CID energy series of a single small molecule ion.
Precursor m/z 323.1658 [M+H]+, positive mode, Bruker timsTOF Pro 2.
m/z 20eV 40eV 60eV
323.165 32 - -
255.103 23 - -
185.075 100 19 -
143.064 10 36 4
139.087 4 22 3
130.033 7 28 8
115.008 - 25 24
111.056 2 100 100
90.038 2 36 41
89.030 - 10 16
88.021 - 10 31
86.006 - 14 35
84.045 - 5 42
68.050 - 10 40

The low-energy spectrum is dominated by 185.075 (C8H13N2OS+), the high-energy spectrum by 111.056 (C5H7N2O+).
What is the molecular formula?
C14H22N6OS
What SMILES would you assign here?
C(C)N(CC(C)C#N)C(=O)CSc1nnnn1C1CCCC1
Identify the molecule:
N-(2-cyano-2-methylethyl)-2-[(1-cyclopentyl-1H-1,2,3,4-tetrazol-5-yl)sulfanyl]-N-ethylacetamide
